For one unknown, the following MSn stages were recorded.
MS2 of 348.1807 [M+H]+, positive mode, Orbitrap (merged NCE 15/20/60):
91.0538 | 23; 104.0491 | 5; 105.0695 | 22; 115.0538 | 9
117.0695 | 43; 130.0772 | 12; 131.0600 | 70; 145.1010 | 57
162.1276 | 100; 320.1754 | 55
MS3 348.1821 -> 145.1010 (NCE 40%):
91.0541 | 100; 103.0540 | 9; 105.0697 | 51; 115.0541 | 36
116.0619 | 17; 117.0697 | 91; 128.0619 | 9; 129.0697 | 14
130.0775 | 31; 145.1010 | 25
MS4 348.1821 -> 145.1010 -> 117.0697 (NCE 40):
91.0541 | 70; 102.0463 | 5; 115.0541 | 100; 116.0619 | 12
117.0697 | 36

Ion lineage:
C20H22N5O+ -(C9H9N5O)-> C11H13+ -(C2H4)-> C9H9+
Write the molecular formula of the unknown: C20H21N5O
Structure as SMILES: CCC1c2ccccc2CCN1C(=O)Cc1ccc(-n2cnnn2)cc1
